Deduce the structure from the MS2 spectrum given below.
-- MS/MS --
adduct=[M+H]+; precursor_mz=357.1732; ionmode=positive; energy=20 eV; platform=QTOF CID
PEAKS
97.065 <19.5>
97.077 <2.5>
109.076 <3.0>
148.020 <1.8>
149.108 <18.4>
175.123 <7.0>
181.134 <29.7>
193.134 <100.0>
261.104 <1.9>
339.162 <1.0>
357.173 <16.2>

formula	C19H21FN4O2
smiles	CCn1cc(C2OCCCC2CNC(=O)c2ccc(F)c(C#N)c2)cn1
